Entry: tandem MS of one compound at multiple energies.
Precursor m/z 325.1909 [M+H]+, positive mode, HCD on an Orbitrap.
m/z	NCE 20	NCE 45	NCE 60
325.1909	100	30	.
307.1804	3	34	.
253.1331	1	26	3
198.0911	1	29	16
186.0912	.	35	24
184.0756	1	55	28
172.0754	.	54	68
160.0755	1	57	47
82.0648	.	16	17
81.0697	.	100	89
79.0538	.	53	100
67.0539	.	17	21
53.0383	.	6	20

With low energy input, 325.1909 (C20H25N2O2+) is the prominent product ion; with high energy input, 79.0538 (C6H7+) is.
Fragments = 307.1804 C20H23N2O+; 253.1331 C16H17N2O+; 198.0911 C13H12NO+; 186.0912 C12H12NO+; 184.0756 C12H10NO+; 172.0754 C11H10NO+; 160.0755 C10H10NO+; 82.0648 C5H8N+
Formula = C20H24N2O2
Class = Alkaloids and derivatives > Cinchona alkaloids
Smiles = C=CC1CN2CCC1CC2C(O)c1ccnc2ccc(OC)cc12
